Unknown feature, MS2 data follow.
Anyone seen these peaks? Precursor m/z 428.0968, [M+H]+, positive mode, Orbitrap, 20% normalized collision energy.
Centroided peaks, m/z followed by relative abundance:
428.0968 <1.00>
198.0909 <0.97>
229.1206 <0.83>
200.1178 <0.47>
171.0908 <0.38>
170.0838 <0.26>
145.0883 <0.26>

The [M+H]+ assignment implies a neutral mass of 428.0968 - 1.0073 = 427.0895 Da.
Elemental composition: C21H22BrN3O2, 0.0 ppm, RDBE 12.
Reading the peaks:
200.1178 C12H14N3+, loss of C9H9BrO2
171.0908 C11H11N2+, loss of C10H12BrNO2
170.0838 C11H10N2+, loss of C10H13BrNO2
145.0883 C10H11N+, loss of C11H12BrN2O2
Pieces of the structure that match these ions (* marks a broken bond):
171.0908 *N=Cc1c(C)n(C)c2ccccc12
170.0838 *N=Cc1c(C)n(C)c2ccccc12
145.0883 *c1c(C)n(C)c2ccccc12
Record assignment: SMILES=Cc1cc(Br)cc(C)c1OCC(=O)NN=Cc1c(C)n(C)c2ccccc12; formula=C21H22BrN3O2
Configuration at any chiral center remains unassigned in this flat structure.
